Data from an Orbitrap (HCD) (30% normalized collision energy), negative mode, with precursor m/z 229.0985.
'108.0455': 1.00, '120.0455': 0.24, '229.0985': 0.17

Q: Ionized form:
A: [M-H]-
Q: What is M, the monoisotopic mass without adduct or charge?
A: 230.1055
Q: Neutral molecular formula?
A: C13H14N2O2
Q: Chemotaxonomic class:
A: Benzene and substituted derivatives / Diphenylmethanes
Q: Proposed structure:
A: Nc1ccc(O)c(Cc2cc(N)ccc2O)c1
Q: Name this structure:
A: 2,2'-Methylenebis(4-aminophenol)
